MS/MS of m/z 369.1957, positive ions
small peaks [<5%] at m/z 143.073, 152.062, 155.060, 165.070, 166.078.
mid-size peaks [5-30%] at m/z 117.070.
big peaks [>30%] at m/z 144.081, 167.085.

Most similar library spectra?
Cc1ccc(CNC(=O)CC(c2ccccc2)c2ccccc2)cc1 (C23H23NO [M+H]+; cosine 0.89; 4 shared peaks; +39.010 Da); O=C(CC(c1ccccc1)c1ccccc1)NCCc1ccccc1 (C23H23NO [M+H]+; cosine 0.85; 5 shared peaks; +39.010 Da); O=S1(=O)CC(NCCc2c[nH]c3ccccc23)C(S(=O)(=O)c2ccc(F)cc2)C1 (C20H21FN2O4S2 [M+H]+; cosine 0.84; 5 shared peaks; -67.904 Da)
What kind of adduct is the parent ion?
[M+H]+
Possible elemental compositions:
C25H24N2O (-1.2 ppm), C17H26ClFN6 (-2.0 ppm), C12H23F3N8O2 (-3.2 ppm), C14H26F6N2O2 (-3.9 ppm), C16H33ClN2O3S (-4.4 ppm); 28 CHNOPSFCl formulas within 5 ppm
Determine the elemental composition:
C25H24N2O
Fragment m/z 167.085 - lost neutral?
C12H14N2O
Top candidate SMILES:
c12ccccc1[nH]cc2CCNC(=O)CC(c1ccccc1)c1ccccc1
Instrument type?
Orbitrap ID-X
Collision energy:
NCE 60
